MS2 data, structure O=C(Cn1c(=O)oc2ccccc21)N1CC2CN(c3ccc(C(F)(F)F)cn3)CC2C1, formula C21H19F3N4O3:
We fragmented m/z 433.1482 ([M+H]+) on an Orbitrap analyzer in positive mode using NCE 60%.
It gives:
> 30 %: 128.0301, 148.0388. 5–30 %: 95.0486, 104.0490, 105.0441, 170.0643, 189.0630, 258.1209, 413.1423. ≤ 5 %: 58.0647, 77.0383, 155.0849.
